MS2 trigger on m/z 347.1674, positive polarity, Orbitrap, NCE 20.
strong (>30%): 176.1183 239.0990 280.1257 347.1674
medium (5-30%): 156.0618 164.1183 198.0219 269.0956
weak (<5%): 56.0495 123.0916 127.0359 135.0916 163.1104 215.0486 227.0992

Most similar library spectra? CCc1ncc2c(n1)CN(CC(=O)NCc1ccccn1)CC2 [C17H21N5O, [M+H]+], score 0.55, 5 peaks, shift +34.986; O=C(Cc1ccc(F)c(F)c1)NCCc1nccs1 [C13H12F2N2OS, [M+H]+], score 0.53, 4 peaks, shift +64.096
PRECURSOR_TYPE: [M+H]+
Neutral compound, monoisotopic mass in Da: 346.1605
Which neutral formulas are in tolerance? C20H26O3S (-0.4 ppm), C14H25F3O6 (-0.6 ppm), C18H20F2N4O (-1.1 ppm), C14H27N4O2PS (+2.6 ppm); 28 CHNOPSFCl formulas within 5 ppm
Composition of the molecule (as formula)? C18H20F2N4O
Assign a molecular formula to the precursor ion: C18H21F2N4O+
Major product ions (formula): 269.0956 C15H12FN3O+; 239.0990 C12H13F2N2O+; 176.1183 C10H14N3+; 164.1183 C9H14N3+; 156.0618 C8H8F2N+
Neutral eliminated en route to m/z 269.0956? C3H9FN
Present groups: amide, tertiary amine, benzene ring, pyrazole, aryl fluoride
What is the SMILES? O=C(CN1CCn2nc(C3CC3)cc2C1)NCc1cc(F)cc(F)c1
